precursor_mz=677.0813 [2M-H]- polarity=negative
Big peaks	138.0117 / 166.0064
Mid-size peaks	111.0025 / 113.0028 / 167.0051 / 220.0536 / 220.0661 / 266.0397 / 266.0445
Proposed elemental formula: C14H14ClN3O3S. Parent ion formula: C28H27Cl2N6O6S2-. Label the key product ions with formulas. 266.0397 C14H8N3OS-; 166.0064 C8H5ClNO-; 138.0117 C7H5ClN-; 111.0025 C4H3N2S-. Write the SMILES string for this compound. CCc1nnsc1C(=O)N(CC(=O)O)Cc1ccc(Cl)cc1. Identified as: 2-{N-[(4-chlorophenyl)methyl]-1-(4-ethyl-1,2,3-thiadiazol-5-yl)formamido}acetic acid. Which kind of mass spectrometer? Bruker timsTOF Pro 2. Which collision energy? 60 eV. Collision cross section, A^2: 249.4.
